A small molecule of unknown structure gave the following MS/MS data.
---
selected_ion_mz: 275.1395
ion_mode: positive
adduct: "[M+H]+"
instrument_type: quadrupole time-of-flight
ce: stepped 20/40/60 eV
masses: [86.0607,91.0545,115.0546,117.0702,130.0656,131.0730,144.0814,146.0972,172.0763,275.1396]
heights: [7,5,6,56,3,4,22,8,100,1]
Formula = C15H18N2O3
Smiles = Cc1ccc2[nH]c(C(=O)NCCCC(=O)O)cc2c1C
